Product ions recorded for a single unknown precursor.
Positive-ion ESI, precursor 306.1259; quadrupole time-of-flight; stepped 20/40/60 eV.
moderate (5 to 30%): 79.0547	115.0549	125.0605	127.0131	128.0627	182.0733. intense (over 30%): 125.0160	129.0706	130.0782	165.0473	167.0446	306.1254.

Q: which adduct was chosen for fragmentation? [M+H]+
Monoisotopic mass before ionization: 305.1183
Fragment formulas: 182.0733 C10H13ClN+; 165.0473 C10H10Cl+; 130.0782 C10H10+; 129.0706 C10H9+; 128.0627 C10H8+; 125.0160 C7H6Cl+; 115.0549 C9H7+; 79.0547 C6H7+
For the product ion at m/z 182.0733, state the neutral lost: C7H8O2
Anything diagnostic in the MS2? 125.0160 = chlorobenzyl
Best-fit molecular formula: C17H20ClNO2
Substructures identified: amide, benzene ring, aryl chloride
Annotated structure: O=C(NC(c1ccc(Cl)cc1)C1CC1)C1CC2CCC1O2
